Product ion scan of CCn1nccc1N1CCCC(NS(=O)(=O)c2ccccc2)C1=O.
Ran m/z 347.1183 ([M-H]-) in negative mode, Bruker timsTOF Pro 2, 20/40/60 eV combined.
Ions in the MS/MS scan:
m/z (Th)	intensity	ion
77.0399	59	C6H5-
82.0415	95	C3H4N3-
92.0510	101
93.0345	29
141.0019	570	C6H5O2S-
156.0124	422	C6H6NO2S-
319.1240	218	C15H19N4O2S-
347.1192	999	C16H19N4O3S-
